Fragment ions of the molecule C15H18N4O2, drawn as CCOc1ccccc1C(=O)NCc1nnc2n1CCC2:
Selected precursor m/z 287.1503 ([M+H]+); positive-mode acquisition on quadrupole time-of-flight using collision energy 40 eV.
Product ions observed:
Intense, >30%: 121.029; 121.066
Moderate, 5-30%: 77.039; 91.055; 93.034; 93.071; 103.055; 131.050; 137.083; 149.061
Faint, <5%: 65.039; 107.050
CCS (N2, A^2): 169.2
